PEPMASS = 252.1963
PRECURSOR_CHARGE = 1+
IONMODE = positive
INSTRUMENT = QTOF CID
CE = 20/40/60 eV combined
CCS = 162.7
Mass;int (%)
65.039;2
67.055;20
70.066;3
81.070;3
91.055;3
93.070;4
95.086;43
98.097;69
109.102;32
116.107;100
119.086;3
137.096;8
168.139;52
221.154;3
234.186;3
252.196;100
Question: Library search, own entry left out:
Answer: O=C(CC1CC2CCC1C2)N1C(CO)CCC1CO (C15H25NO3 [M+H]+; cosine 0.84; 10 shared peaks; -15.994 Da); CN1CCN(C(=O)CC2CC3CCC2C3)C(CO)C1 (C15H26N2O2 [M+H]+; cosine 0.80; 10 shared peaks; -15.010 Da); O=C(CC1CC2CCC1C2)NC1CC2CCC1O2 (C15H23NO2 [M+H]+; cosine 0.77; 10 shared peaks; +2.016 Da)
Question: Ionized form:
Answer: [M+H]+
Question: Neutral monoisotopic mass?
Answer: 251.1885
Question: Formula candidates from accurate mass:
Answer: C15H25NO2 (+2.0 ppm), C12H26FNO3 (-2.6 ppm), C10H26ClN5 (+5.4 ppm), C8H22FN7O (+8.1 ppm); 5 CHNOPSFCl formulas within 10 ppm
Question: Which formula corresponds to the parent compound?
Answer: C15H25NO2
Question: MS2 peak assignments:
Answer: 168.139 C10H18NO+, 116.107 C6H14NO+, 109.102 C8H13+, 98.097 C6H12N+, 95.086 C7H11+
Question: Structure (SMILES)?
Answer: CN(C(=O)CC1CC2CCC1C2)C1(CO)CCC1
